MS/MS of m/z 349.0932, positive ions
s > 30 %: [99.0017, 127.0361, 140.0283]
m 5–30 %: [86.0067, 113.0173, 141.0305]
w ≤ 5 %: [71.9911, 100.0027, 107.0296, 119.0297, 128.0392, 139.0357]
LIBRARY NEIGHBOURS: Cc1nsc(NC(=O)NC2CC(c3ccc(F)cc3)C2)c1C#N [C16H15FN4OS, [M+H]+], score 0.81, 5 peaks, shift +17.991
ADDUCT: [M+H]+
NEUTRAL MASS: 348.0856
CANDIDATE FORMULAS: C16H20ClF2O2P (+0.5 ppm), C16H14F2N4OS (+0.8 ppm), C11H18ClN6O3P (-2.1 ppm); 108 CHNOPSFCl formulas within 10 ppm
FORMULA: C16H14F2N4OS
FRAGMENTS: 139.0357 C8H5F2+, 127.0361 C7H5F2+, 113.0173 C4H5N2S+
SMILES: c1(F)cccc(F)c1C1(NC(=O)Nc2snc(C)c2C#N)CCC1
INSTRUMENT: Bruker timsTOF Pro 2
COLLISION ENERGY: 60 eV
CCS: 175.0
